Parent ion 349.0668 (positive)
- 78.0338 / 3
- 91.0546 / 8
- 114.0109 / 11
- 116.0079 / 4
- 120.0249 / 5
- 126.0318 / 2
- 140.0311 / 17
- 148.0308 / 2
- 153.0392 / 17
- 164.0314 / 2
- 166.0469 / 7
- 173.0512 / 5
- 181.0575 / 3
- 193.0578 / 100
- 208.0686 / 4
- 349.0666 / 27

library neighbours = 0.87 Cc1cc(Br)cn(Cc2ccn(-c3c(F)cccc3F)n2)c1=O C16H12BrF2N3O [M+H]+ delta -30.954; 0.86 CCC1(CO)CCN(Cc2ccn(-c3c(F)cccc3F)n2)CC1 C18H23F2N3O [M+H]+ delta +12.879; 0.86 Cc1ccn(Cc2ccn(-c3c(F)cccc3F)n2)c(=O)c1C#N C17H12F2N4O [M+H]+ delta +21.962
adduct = [M+H]+
formula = C16H11ClF2N4O
fragments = 193.0578 C10H7F2N2+; 173.0512 C10H6FN2+; 114.0109 C5H5ClN+
smiles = Clc1cnccc1C(=O)NCc1ccn(-c2c(F)cccc2F)n1
instrument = Bruker timsTOF Pro 2
collision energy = 20/40/60 eV combined
ccs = 175.6
